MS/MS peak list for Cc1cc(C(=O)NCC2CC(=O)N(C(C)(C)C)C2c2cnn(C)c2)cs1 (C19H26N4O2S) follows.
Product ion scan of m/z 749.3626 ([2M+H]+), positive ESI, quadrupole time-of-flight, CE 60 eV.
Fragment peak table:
s 30-100%: [166.0983 [C8H12N3O+], 178.0987 [C9H12N3O+]]
m 5-30%: [125.0066 [C6H5OS+], 161.0719 [C9H9N2O+], 222.1617 [C12H20N3O+], 234.1608 [C13H20N3O+]]
w 0-5%: [121.0770 [C7H9N2+]]
CCS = 281.0
